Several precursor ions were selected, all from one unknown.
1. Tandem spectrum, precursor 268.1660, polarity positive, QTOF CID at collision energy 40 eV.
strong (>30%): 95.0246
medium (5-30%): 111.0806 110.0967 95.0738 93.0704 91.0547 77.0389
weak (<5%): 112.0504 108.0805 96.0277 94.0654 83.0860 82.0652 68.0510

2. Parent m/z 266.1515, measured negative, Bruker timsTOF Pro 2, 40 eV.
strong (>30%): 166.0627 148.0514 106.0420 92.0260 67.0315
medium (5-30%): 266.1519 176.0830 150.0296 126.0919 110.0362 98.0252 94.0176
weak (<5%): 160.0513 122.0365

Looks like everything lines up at 267.1587 from 268.1660 as [M+H]+, 267.1588 from 266.1515 as [M-H]- neutral.
FORMULA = C13H21N3O3
FRAGMENTS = from the [M-H]- precursor, 166.0627 C7H8N3O2-; 148.0514 C7H6N3O-; 106.0420 C5H4N3-; 92.0260 C4H2N3-; 67.0315 C3H3N2-
SMILES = N(CC1(O)CC(OCC)C1(C)C)C(=O)c1cn[nH]c1
